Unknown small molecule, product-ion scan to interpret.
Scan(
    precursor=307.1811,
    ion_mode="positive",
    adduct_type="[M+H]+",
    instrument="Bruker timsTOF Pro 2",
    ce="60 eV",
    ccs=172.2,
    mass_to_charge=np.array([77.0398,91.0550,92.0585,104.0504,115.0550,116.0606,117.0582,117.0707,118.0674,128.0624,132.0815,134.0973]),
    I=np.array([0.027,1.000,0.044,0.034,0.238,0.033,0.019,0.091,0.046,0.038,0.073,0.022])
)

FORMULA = C20H22N2O
SMILES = C1CC1(NC(=O)N1CC(C)C1c1ccccc1)c1ccccc1
